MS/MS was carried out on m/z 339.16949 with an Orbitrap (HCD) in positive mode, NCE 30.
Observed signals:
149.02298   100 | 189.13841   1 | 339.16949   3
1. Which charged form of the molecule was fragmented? [M+H]+
2. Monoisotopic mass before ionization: 338.1630
3. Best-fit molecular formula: C20H22N2O3
4. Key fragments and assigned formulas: 149.02298 C8H5O3+
5. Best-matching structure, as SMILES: Cc1cccc(C)c1N1CCN(C(=O)c2ccc3c(c2)OCO3)CC1
